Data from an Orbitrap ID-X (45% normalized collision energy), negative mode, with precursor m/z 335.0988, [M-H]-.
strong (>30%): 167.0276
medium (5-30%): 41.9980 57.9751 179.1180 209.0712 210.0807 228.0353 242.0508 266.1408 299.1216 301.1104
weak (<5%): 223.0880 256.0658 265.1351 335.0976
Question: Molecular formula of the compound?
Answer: C17H21ClN2OS
Question: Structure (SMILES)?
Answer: CCCCCc1c(C)[nH]c(SCc2ccccc2Cl)nc1=O
